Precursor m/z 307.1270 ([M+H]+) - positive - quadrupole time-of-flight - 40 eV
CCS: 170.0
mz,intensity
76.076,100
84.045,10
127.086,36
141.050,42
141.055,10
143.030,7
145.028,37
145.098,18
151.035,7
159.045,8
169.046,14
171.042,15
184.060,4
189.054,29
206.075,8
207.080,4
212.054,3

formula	C13H17F3N2O3
groups	alcohol; urea; benzene ring; trifluoromethyl
smiles	CC(O)CNC(=O)NCCOc1ccc(C(F)(F)F)cc1
